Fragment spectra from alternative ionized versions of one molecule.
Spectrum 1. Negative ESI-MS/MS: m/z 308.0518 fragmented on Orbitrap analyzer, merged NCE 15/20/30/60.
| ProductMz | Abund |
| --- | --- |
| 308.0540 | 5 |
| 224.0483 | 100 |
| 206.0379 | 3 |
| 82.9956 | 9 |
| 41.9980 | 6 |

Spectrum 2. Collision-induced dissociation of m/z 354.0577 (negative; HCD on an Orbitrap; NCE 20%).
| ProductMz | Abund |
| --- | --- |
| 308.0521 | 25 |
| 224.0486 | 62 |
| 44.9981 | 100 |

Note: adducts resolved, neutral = 309.0591 from 308.0518 as [M-H]-, 309.0595 from 354.0577 as [M+HCOO]-.
formula	C15H16ClNO2S
fragments	from the [M+HCOO]- precursor, 308.0521 C15H15ClNO2S-, 224.0486 C11H11ClNO2-
smiles	O=C(CCc1cccc(Cl)c1)NCC(O)c1cccs1
